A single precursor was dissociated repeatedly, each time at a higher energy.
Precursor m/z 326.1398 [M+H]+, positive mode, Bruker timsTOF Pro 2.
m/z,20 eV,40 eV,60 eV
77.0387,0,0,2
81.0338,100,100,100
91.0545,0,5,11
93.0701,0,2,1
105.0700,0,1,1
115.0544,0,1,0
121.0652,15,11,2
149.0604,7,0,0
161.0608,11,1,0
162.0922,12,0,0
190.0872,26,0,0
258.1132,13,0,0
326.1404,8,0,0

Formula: C19H19NO4
Smiles: Cc1ccc(OCC(=O)N(Cc2ccco2)Cc2ccco2)cc1
